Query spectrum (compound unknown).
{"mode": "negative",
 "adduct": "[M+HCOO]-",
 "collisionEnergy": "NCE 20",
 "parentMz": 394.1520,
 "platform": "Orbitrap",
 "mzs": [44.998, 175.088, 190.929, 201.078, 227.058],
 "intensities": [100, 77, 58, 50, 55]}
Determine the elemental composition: C19H19N5O2
Proposed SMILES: Cc1ccc(NC(=O)N2CC(c3nc(-c4cccnc4)no3)C2)cc1C
